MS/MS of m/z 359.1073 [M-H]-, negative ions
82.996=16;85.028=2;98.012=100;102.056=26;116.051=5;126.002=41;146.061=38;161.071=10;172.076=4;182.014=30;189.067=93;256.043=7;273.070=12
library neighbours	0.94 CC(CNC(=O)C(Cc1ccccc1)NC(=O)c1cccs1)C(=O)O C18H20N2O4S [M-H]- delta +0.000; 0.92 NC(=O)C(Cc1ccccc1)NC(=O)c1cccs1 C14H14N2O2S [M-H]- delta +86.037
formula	C18H20N2O4S
fragments	189.067 C10H9N2O2-, 146.061 C9H8NO-, 126.002 C5H4NOS-
groups	carboxylic acid; amide; benzene ring; thiophene
name	3-{3-phenyl-2-[(thiophen-2-yl)formamido]propanamido}butanoic acid
smiles	CC(CC(=O)O)NC(=O)C(Cc1ccccc1)NC(=O)c1cccs1
instrument	Bruker timsTOF Pro 2
collision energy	40 eV
ccs	184.6
